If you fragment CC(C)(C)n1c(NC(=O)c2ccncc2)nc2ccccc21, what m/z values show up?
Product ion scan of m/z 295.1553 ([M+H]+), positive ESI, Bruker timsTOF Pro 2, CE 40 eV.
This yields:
> peak 79.042 / 2
> peak 80.050 / 100
> peak 160.051 / 35
> peak 196.087 / 5
> peak 211.099 / 17
> peak 239.093 / 21
